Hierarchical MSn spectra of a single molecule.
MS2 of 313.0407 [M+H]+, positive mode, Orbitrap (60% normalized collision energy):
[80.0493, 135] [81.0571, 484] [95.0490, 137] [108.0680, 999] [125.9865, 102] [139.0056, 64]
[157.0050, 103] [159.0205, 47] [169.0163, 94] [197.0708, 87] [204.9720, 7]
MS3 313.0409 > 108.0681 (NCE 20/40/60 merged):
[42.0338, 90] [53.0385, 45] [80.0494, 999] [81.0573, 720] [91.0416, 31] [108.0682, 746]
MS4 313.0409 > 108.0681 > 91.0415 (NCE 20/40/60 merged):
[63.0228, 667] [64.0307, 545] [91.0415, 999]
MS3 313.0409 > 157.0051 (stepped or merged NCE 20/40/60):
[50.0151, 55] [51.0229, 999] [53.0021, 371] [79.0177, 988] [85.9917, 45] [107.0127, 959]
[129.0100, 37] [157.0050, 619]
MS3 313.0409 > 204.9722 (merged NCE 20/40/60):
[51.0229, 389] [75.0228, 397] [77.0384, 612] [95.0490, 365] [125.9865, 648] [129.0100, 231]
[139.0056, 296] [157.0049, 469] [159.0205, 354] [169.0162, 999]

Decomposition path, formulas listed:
C13H14ClN2O3S+ -(C7H6ClO3S)-> C6H8N2+ -(H3N)-> C6H5N+
C13H14ClN2O3S+ -(C6H8N2)-> C7H6ClO3S+
FORMULA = C13H13ClN2O3S
SMILES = COc1cc(S(=O)(=O)Nc2cccc(C)n2)ccc1Cl
